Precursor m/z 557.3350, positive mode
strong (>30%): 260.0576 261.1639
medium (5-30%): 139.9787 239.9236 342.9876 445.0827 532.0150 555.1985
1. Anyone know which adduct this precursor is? [2M+H]+
2. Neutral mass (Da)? 278.1630
3. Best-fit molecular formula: C15H22N2O3
4. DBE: 6
5. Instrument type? Bruker timsTOF Pro 2
6. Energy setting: 60 eV
7. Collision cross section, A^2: 225.4
